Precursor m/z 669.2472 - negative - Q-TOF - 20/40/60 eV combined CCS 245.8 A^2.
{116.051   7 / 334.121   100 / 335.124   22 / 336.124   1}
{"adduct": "[2M-H]-", "neutral_mass": "335.1270", "formula": "C19H17N3O3", "fragments": "334.121 C19H16N3O3-; 116.051 C8H6N-", "rdbe": "13", "smiles": "O=C(NCc1ccc(N2CCOC2=O)cc1)c1cc2ccccc2[nH]1"}
